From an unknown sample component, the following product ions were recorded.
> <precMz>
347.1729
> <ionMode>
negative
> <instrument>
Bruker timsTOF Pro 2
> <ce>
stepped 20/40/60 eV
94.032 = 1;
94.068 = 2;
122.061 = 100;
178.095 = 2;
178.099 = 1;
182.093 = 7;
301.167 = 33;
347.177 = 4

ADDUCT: [M+HCOO]-
NEUTRAL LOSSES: CH2O2 (formic acid from the adduct) to 301.167
FORMULA: C16H22N4O2
NAME: 3-(1-cyclopropyl-5-oxopyrrolidin-3-yl)-1-[2-(6-methylpyridin-3-yl)ethyl]urea
SMILES: Cc1ccc(CCNC(=O)NC2CC(=O)N(C3CC3)C2)cn1
